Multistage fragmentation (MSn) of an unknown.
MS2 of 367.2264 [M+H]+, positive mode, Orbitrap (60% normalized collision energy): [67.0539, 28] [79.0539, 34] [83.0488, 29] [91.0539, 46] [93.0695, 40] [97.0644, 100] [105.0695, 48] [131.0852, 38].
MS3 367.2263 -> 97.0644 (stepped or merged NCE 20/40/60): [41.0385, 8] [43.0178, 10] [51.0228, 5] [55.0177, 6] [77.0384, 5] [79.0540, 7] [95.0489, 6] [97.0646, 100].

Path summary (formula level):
C24H31O3+ -(C18H22O2)-> C6H9O+
Formula	C24H30O3
Name	Drospirenone
Smiles	CC12CCC(=O)C=C1C1CC1C1C2CCC2(C)C1C1CC1C21CCC(=O)O1
Reported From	Macaca fascicularis
